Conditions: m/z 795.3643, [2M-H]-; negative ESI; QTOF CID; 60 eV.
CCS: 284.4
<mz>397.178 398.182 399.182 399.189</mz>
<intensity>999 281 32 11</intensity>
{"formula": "C23H22N6O", "fragments": "397.178 C23H21N6O-"}
